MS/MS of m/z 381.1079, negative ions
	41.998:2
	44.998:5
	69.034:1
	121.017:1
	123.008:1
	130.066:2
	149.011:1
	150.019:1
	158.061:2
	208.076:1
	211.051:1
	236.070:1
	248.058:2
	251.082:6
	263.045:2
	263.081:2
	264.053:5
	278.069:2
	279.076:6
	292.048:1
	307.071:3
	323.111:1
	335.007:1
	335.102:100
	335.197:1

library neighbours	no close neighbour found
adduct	[M+HCOO]-
neutral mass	336.1110
formula	C19H16N2O4
fragments	335.102 C19H15N2O4-, 307.071 C17H11N2O4-, 279.076 C16H11N2O3-, 251.082 C15H11N2O2-
name	CeMMEC1
smiles	Cn1cc(C(=O)Nc2ccc3c(c2)OCCO3)c2ccccc2c1=O
instrument	Orbitrap ID-X
collision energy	stepped or merged NCE 15/20/60
